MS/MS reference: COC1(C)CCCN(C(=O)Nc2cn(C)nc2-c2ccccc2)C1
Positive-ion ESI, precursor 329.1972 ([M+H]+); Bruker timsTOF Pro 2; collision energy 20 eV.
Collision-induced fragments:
S, 30-100%: 98.0972,200.0829,297.1712,329.1980. M, 5-30%: 130.1236,156.1031.
Ion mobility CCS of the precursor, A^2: 178.9
